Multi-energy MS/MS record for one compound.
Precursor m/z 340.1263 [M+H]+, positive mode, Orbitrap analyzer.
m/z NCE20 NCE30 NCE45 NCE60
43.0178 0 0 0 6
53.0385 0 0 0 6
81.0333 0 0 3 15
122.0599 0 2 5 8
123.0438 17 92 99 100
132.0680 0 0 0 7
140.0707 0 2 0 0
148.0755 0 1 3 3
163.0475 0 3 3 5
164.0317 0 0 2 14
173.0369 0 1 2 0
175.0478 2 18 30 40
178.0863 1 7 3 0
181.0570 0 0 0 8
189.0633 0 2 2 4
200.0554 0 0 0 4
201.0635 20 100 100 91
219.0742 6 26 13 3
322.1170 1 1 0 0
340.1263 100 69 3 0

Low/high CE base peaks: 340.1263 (C16H17F3N3O2+) / 123.0438 (C7H7O2+).
Question: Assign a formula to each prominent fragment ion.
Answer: 201.0635 C9H8F3N2+; 175.0478 C7H6F3N2+; 123.0438 C7H7O2+; 81.0333 C5H5O+
Question: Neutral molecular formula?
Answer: C16H16F3N3O2
Question: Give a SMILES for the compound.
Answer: N1(c2cc(C(F)(F)F)ccn2)CC(NC(=O)c2cc(C)oc2C)C1
